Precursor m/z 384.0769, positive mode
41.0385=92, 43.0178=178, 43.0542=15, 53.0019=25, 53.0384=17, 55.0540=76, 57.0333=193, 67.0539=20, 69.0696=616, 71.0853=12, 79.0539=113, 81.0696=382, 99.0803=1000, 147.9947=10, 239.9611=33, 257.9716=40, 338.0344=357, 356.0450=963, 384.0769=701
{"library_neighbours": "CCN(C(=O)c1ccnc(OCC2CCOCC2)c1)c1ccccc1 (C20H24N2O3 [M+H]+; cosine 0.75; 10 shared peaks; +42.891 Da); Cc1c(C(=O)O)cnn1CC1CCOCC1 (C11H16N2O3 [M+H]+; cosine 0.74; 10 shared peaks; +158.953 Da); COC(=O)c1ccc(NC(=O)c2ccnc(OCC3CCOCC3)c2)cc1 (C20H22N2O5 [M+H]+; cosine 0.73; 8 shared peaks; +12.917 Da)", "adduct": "[M+H]+", "formula": "C18H19Cl2NO4", "fragments": "356.0450 C16H16Cl2NO4+; 338.0344 C16H14Cl2NO3+; 99.0803 C6H11O+; 81.0696 C6H9+; 79.0539 C6H7+; 69.0696 C5H9+; 57.0333 C3H5O+; 43.0178 C2H3O+", "smiles": "c1(=O)c(C(=O)OCC)cn(CC2CCOCC2)c2cc(Cl)cc(Cl)c12", "name": "ethyl 5,7-dichloro-1-[(oxan-4-yl)methyl]-4-oxo-1,4-dihydroquinoline-3-carboxylate", "instrument": "Orbitrap ID-X, MSn scans merged into one pseudo-MS2", "collision_energy": "stepped or merged NCE 20/30/40/60"}
